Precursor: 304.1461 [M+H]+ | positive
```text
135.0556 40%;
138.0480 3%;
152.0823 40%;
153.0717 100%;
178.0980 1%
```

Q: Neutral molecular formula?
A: C16H18FN3O2
Q: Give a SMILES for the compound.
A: COc1ccc(F)cc1C(C)NC(=O)c1cc2n(n1)CCC2
Q: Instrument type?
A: Bruker timsTOF Pro 2
Q: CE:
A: 20 eV
Q: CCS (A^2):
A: 172.2
